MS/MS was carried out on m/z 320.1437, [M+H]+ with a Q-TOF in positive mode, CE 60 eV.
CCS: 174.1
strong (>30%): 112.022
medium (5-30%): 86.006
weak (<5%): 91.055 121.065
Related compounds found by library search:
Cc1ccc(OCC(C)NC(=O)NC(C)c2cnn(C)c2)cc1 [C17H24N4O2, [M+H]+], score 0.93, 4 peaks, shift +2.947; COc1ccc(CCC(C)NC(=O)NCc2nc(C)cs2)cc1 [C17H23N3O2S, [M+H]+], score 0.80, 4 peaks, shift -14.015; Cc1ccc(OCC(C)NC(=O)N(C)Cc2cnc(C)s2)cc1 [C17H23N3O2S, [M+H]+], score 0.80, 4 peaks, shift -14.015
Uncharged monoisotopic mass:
319.1354
Anyone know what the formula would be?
C16H21N3O2S
Exercise: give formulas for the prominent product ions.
112.022 C5H6NS+; 91.055 C7H7+; 86.006 C3H4NS+
What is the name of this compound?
1-[1-(3-methylphenoxy)propan-2-yl]-3-[1-(1,3-thiazol-2-yl)ethyl]urea
Proposed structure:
Cc1cccc(OCC(C)NC(=O)NC(C)c2nccs2)c1
